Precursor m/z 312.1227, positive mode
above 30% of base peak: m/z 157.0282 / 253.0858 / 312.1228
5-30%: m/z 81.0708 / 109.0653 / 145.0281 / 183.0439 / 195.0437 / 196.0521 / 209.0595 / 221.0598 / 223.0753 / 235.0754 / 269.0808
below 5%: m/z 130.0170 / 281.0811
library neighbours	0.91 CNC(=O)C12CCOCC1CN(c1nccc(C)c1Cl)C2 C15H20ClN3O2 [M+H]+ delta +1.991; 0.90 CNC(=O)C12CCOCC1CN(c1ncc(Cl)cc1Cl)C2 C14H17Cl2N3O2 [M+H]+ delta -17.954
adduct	[M+H]+
neutral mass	311.1149
formula	C13H18ClN5O2
smiles	CNC(=O)C12CCOCC1CN(c1ncnc(N)c1Cl)C2
instrument	Bruker timsTOF Pro 2
collision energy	40 eV
ccs	173.3
